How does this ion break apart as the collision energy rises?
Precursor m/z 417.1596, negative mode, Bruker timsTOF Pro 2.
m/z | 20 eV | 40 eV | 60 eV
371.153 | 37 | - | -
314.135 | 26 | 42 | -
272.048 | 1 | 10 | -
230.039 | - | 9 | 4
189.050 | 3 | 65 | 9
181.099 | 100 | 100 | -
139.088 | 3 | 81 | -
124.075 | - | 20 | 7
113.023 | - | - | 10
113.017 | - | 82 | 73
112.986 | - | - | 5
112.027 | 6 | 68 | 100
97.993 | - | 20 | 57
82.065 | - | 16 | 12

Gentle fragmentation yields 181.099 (C9H13N2O2-) as the main ion, while stronger fragmentation makes 112.027 (C4H4N2O2-) the main ion.
adduct	[M+HCOO]-
fragments	371.153 C19H23N4O2S-; 314.135 C17H20N3OS-; 189.050 C10H9N2S-; 181.099 C9H13N2O2-; 139.088 C7H11N2O-; 124.075 C7H10NO-; 113.017 C4H5N2S-; 112.027 C4H4N2O2-
formula	C19H24N4O2S
smiles	C=C(CC)CN(CC(=O)NC)C(=O)c1cccc(-n2ccnc2SC)c1
name	N-methyl-2-[N-(2-methylidenebutyl)-1-{3-[2-(methylsulfanyl)-1H-imidazol-1-yl]phenyl}formamido]acetamide
